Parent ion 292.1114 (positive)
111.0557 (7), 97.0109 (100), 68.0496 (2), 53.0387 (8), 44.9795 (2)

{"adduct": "[M+H]+", "formula": "C14H17N3O2S", "groups": "amide, methoxy, thiophene, pyrimidine", "smiles": "C(C)(C)N(Cc1cccs1)C(=O)c1ccnc(OC)n1", "instrument": "Orbitrap ID-X", "collision_energy": "60% (normalized)"}
